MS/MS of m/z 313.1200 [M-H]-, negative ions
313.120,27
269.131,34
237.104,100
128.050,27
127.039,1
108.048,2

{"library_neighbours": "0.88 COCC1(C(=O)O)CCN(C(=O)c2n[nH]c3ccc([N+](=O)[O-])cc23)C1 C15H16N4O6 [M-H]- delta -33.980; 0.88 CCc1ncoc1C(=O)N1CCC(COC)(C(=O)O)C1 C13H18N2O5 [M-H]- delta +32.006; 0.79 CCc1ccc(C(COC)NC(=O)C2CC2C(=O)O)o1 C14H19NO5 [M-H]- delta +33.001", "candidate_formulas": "C17H18N2O4 (+2.0 ppm), C18H14N6 (-2.3 ppm), C15H23O5P (-3.3 ppm), C12H24F2N2OS2 (-8.1 ppm); 48 CHNOPSFCl formulas within 10 ppm", "formula": "C17H18N2O4", "rdbe": "10", "smiles": "COCC1(C(=O)O)CCN(C(=O)c2ccc3cccnc3c2)C1", "instrument": "Bruker timsTOF Pro 2", "collision_energy": "stepped 20/40/60 eV", "ccs": "179.7"}
